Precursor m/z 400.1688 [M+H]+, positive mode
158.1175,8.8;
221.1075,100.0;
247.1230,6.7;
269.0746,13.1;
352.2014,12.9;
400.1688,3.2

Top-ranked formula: C21H25N3O3S. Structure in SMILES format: C1CN(CCOCCO)CCN1C1=Nc2ccccc2[S+]([O-])c2ccccc21. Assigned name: Quetiapine Sulfoxide. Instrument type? Orbitrap ID-X. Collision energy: NCE 30.
